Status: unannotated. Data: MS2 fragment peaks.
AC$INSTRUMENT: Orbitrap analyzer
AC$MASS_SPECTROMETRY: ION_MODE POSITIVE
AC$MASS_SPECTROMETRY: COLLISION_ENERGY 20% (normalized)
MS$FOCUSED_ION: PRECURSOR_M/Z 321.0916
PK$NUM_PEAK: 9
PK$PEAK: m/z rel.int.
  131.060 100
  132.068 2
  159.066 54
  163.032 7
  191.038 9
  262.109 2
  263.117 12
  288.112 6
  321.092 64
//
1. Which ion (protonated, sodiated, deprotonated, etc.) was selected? [M+H]+
2. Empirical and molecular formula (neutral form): C16H12N6S
3. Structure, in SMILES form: c1(CSc2n[nH]c3nc4ccccc4n23)nc2ccccc2[nH]1
